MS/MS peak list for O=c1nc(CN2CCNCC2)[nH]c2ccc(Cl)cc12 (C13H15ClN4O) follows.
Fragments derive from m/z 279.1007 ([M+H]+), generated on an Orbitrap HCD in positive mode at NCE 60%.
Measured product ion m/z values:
99.0919[1.00]  70.0652[0.73]  56.0496[0.59]  44.0496[0.14]  84.0684[0.12]  42.0340[0.05]
